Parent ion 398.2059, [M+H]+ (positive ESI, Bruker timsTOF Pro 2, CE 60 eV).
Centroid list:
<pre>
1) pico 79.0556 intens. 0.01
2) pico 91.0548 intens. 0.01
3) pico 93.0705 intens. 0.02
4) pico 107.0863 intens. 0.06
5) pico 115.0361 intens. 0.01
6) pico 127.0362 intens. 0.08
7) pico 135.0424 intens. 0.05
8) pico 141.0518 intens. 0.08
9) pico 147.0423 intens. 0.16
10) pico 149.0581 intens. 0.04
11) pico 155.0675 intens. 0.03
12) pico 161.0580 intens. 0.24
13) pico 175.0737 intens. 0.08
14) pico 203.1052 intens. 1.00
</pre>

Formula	C20H26F3N3O2
Smiles	Cc1noc(C2CCCCN2C(=O)C23CC4CC(C2)CC(C(F)(F)F)(C4)C3)n1
